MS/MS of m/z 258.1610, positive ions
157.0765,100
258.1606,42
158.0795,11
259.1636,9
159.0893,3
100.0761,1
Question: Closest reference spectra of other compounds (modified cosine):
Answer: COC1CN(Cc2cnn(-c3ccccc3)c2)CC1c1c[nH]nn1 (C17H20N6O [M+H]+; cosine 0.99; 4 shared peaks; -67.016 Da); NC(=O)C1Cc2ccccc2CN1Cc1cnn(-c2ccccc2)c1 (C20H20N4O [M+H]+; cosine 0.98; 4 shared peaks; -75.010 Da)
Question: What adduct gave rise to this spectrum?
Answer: [M+H]+
Question: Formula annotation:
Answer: C15H19N3O
Question: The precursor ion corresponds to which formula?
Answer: C15H20N3O+
Question: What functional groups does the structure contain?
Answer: methoxy, tertiary amine, benzene ring, pyrrolidine, pyrazole
Question: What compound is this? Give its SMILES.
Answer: C1CN(Cc2ccn(-c3ccccc3)n2)CC1OC
Question: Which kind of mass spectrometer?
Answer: Bruker timsTOF Pro 2
Question: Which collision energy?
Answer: 20 eV
Question: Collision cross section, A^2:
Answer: 161.9
